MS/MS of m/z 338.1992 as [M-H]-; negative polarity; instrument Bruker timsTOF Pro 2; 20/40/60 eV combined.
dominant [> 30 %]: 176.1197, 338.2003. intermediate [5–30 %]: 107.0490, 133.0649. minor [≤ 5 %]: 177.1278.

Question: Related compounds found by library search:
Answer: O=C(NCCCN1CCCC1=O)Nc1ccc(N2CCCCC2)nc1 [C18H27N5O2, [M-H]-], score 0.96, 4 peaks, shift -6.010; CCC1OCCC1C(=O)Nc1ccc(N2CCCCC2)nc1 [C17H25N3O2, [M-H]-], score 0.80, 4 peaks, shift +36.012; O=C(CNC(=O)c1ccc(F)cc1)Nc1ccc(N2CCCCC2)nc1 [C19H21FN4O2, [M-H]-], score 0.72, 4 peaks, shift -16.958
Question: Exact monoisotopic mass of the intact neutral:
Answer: 339.2059
Question: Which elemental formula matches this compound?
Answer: C19H25N5O
Question: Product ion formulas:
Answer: 176.1197 C10H14N3-
Question: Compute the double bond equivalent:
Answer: 10
Question: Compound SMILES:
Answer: CC(NCC(=O)Nc1ccc(N2CCCCC2)nc1)c1ccncc1
